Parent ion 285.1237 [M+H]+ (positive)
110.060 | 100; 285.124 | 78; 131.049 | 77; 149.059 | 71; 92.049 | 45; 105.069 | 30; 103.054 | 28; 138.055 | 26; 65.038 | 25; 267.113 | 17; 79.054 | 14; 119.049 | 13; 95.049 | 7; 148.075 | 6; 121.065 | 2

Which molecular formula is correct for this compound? C16H16N2O3. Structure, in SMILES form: Cc1cccc(C(=O)NCCc2ccc(C(=O)O)cc2)n1. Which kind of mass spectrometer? Orbitrap ID-X. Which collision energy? NCE 20/30/60 merged.
